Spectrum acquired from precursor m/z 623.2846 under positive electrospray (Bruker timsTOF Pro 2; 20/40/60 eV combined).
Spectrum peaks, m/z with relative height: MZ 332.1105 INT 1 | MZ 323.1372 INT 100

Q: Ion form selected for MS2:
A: [2M+Na]+
Q: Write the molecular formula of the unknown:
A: C17H20N2O3
Q: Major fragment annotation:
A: 323.1372 C17H20N2NaO3+
